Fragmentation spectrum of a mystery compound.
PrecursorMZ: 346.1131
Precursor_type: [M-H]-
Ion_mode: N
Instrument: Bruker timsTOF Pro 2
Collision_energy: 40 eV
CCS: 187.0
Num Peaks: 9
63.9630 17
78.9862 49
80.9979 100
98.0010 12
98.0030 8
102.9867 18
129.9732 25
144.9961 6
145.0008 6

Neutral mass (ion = [M-H]-): 346.1131 + 1.0073 = 347.1204 Da.
Candidates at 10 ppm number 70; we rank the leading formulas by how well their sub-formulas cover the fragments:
C9H23FN5O4PS +3.3 ppm, 100%
C18H21NO4S +3.6 ppm, 100%
C15H22FNO5S +0.3 ppm, 96%
C11H21N7O2S2 +1.6 ppm, 96%
Tied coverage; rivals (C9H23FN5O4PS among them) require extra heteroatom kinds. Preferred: C18H21NO4S, +3.6 ppm, RDBE 9.
Major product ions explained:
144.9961 C5H5O3S-, loss of C13H15NO
129.9732 C4H2O3S-, loss of C14H18NO
102.9867 C3H3O2S-, loss of C15H17NO2
78.9862 CH3O2S-, loss of C17H17NO2
63.9630 O2S-, loss of C18H20NO2
Here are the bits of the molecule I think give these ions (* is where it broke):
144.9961 *c1ccc(S(C)(=O)=O)o1
129.9732 *c1ccc(S(*)(=O)=O)o1
78.9862 *S(C)(=O)=O
Solution: N-[(2,2-dimethyl-1-phenylcyclopropyl)methyl]-5-methanesulfonylfuran-2-carboxamide (C18H21NO4S), SMILES CC1(C)CC1(CNC(=O)c1ccc(S(C)(=O)=O)o1)c1ccccc1.
